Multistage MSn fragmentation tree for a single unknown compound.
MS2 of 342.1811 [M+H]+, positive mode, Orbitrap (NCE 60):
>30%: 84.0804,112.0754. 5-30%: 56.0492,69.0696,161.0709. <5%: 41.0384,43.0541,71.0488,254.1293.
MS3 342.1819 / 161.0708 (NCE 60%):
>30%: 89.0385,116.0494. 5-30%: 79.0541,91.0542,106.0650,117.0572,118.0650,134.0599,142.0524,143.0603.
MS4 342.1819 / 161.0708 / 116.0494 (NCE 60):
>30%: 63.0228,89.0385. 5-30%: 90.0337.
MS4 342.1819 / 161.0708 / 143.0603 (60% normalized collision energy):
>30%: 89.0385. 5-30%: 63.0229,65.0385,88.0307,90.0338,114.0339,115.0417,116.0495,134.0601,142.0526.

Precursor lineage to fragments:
C19H24N3O3+, minus C10H15NO2 gives C9H9N2O+, minus CH3NO gives C8H6N+
C19H24N3O3+, minus C10H15NO2 gives C9H9N2O+, minus H2O gives C9H7N2+
FORMULA: C19H23N3O3
SMILES: CCCC(=O)N1CCCC(C(=O)Nc2cccc3c(=O)[nH]ccc23)C1
